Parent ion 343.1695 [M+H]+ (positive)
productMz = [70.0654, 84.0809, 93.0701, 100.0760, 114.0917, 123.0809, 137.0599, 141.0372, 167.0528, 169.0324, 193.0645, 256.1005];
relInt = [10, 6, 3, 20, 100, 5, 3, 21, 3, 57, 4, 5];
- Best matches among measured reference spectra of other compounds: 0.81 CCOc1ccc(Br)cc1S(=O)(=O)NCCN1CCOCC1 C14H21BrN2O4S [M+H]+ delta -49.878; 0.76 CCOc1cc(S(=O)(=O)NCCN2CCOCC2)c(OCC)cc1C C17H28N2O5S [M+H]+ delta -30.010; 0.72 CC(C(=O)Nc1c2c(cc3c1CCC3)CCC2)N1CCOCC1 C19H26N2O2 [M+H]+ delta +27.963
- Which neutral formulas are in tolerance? C24H22O2 (+0.7 ppm), C16H26N2O4S (+2.6 ppm), C19H22F4O (+4.5 ppm), C9H23FN8O3S (+7.1 ppm); 57 CHNOPSFCl formulas within 10 ppm
- What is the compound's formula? C16H26N2O4S
- Fragment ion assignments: 169.0324 C8H9O2S+, 141.0372 C7H9OS+, 114.0917 C6H12NO+
- Indicative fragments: 100.0760 = methylene-morpholinium
- Which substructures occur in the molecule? tertiary amine, sulfonamide, benzene ring, morpholine
- Proposed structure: c1(C)cc(OCC)c(S(=O)(=O)NCCN2CCOCC2)cc1C
- Compound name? 2-ethoxy-4,5-dimethyl-N-[2-(morpholin-4-yl)ethyl]benzene-1-sulfonamide
- MS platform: Bruker timsTOF Pro 2
- Collision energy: 40 eV
- CCS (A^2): 181.9
